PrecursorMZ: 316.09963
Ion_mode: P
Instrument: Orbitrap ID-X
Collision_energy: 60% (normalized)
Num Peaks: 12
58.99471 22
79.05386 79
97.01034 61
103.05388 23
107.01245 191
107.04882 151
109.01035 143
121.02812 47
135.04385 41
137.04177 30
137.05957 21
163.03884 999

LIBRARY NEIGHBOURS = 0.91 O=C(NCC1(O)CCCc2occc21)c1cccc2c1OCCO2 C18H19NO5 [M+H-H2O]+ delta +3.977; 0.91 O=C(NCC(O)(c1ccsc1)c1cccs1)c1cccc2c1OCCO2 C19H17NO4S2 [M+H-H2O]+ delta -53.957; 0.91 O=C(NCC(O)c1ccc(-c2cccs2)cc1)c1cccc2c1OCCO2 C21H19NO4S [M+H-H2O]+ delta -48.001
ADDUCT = [M+H]+
FORMULA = C17H17NO3S
SMILES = O=C(NCC1(c2ccsc2)CC1)c1cccc2c1OCCO2
